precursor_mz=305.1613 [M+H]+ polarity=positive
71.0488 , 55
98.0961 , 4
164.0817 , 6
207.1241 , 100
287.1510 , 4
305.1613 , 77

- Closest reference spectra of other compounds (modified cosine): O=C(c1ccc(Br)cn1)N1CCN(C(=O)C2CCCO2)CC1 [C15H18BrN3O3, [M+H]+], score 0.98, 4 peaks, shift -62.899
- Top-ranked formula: C15H20N4O3
- Interpreted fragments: 287.1510 C15H19N4O2+; 207.1241 C10H15N4O+; 164.0817 C8H10N3O+; 98.0961 C6H12N+; 71.0488 C4H7O+
- Tentative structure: Cc1cncc(C(=O)N2CCN(C(=O)C3CCCO3)CC2)n1
- Which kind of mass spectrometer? Orbitrap ID-X
- Which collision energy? 20% (normalized)
